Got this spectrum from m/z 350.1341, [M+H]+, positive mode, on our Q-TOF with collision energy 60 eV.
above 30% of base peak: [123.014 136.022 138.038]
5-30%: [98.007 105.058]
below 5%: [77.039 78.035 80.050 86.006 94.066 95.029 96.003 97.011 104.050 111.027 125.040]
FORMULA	C17H20FN3O2S
SMILES	CC(COc1cccc(F)c1)NC(=O)NC(c1nccs1)C1CC1
